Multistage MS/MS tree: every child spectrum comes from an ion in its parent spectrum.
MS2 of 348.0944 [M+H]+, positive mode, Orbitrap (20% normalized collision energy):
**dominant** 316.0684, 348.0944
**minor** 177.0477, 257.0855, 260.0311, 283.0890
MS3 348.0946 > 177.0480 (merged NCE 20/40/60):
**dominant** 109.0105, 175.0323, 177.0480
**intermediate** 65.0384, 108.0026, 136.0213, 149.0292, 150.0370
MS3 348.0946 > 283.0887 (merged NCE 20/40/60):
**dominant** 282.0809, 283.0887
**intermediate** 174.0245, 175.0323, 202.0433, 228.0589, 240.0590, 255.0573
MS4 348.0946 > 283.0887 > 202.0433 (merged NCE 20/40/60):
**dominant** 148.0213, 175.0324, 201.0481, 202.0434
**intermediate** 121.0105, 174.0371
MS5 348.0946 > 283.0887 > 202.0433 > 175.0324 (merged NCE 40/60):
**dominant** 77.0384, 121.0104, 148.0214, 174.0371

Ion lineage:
C15H18N5OS2+ -(C6H9N3OS)-> C9H9N2S+
formula	C15H17N5OS2
smiles	COCc1nsc(N2CCN(c3nc4ccccc4s3)CC2)n1
